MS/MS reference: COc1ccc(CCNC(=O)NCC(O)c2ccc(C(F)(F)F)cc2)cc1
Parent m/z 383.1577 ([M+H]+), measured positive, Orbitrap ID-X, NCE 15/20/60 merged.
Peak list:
m/z           интенсивность отнесение
79.0541       23            C6H7+
105.0698      105           C8H9+
119.0729      59            C8H9N+
121.0448      35
135.0804      276           C9H11O+
141.0510      125           C8H7F2+
148.0557      275
152.1069      32            C9H14NO+
168.0620      313           C9H8F2N+
171.0417      25            C9H6F3+
178.0863      24            C10H12NO2+
188.0682      999           C9H9F3N+
206.0789      480           C9H11F3NO+
365.1469      419           C19H20F3N2O2+
383.1581      142           C19H22F3N2O3+
